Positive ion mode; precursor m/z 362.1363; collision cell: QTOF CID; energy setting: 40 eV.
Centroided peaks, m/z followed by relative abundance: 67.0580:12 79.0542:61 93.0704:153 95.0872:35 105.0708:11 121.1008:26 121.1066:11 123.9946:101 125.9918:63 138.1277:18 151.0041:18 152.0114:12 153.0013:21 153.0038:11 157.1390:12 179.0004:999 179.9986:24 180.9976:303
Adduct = [M+H]+
Neutral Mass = 361.1306
Formula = C17H20ClN5O2
Smiles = O=C(NCC1CCC2(CCCC2)O1)c1ccc(-n2cnnn2)cc1Cl
